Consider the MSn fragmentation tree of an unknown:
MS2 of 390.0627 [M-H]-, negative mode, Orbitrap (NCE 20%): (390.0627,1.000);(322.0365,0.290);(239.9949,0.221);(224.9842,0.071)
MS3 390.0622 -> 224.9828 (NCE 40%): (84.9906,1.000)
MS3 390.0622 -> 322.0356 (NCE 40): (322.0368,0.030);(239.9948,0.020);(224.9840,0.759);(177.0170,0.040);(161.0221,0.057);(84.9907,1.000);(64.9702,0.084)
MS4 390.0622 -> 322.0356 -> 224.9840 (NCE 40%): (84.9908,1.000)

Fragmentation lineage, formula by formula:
C16H15F3NO5S- -(CH5FO2)-> C15H10F2NO3S-
FORMULA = C16H16F3NO5S
SMILES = O=S(=O)(NCC(O)(c1ccco1)C1CC1)c1ccc(OC(F)(F)F)cc1
